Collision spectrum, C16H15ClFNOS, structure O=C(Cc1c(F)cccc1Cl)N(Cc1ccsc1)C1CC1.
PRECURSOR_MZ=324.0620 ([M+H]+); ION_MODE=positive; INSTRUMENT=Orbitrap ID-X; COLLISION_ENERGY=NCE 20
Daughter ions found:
mz 324.062 intens 13 C16H16ClFNOS+, mz 240.059 intens 5 C12H12ClFNO+, mz 154.068 intens 25 C8H12NS+, mz 97.011 intens 100 C5H5S+, mz 70.065 intens 54 C4H8N+
